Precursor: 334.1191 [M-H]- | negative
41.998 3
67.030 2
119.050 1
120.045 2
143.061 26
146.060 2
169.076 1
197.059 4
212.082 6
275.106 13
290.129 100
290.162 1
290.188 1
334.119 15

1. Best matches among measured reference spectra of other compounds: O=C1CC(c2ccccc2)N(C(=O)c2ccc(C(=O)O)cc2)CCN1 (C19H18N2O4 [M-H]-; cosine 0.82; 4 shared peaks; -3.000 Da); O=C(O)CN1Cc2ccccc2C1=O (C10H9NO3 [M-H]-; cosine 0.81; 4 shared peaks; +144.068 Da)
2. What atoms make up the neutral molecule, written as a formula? C19H17N3O3
3. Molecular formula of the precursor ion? C19H16N3O3-
4. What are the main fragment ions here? 290.129 C18H16N3O-, 212.082 C12H10N3O-, 143.061 C9H7N2-
5. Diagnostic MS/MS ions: 41.998 = cyanate
6. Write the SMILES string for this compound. C(=O)(O)c1ccccc1C(=O)NC(C)c1ccc(-n2ccnc2)cc1
7. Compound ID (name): N-[1-(4-Imidazol-1-yl-phenyl)-ethyl]-phthalamic acid
8. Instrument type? Orbitrap ID-X
9. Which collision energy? merged NCE 20/30/60
